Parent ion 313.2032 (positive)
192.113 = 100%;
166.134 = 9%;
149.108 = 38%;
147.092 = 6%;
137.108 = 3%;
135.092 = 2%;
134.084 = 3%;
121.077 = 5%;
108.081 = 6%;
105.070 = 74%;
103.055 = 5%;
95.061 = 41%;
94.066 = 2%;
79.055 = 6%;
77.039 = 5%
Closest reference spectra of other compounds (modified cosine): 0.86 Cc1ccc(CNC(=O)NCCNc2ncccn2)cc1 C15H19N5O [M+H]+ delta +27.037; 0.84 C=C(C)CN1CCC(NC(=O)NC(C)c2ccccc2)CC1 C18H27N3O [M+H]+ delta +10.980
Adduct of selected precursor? [M+H]+
Write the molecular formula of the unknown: C18H24N4O
What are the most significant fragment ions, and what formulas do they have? 192.113 C10H14N3O+; 105.070 C8H9+; 95.061 C5H7N2+
Rings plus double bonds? 9
Elucidated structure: CC(NC(=O)N1CCC(Cc2cnn(C)c2)C1)c1ccccc1
Which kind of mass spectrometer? Bruker timsTOF Pro 2
CE: 40 eV
Collision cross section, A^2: 169.7
